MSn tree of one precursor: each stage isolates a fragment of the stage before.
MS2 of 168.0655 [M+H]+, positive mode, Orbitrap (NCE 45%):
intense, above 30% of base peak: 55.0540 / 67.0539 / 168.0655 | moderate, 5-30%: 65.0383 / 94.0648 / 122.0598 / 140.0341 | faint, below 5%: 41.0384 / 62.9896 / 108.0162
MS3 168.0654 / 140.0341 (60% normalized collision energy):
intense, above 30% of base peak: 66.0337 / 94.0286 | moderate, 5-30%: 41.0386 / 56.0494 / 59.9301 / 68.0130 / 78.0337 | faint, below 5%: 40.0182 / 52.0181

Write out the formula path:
C8H10NO3+, minus C2H4 gives C6H6NO3+
formula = C8H9NO3
smiles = O=C(O)c1coc(C2CCC2)n1
